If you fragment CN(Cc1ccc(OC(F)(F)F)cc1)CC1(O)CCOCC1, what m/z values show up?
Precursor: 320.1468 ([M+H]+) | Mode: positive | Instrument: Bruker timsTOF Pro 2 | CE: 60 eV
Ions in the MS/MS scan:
Mass	int [%]	Ion
68.9951	34	CF3+
83.0295	13
109.0450	83
120.0446	3
127.0352	4	C7H5F2+
175.0368	100	C8H6F3O+
